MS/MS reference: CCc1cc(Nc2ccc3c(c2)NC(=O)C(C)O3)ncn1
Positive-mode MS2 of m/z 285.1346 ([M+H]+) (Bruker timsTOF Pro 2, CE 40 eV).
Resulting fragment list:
201.114	11	C11H13N4+
202.103	8
213.103	28
214.102	47
223.087	7	C14H11N2O+
229.109	9	C12H13N4O+
230.119	9
241.099	45
242.108	10
257.140	100	C14H17N4O+
267.125	6	C15H15N4O+
285.135	29	C15H17N4O2+
Collision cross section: 173.4
